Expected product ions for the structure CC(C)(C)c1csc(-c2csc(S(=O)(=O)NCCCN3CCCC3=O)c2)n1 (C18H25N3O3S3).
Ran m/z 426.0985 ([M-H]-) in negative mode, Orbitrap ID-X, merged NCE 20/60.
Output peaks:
#MZ;Int.
56.9800;29
63.9620;188
64.9699;604
77.9651;38
84.0451;124
165.9787;139
196.0258;38
222.0413;999
236.0445;243
301.0146;24
426.0987;944
